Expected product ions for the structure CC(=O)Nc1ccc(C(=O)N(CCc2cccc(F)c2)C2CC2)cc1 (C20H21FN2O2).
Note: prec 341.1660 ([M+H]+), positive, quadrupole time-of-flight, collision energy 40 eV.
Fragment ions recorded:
strong (>30%): 120.045
medium (5-30%): 162.056 121.035 92.050
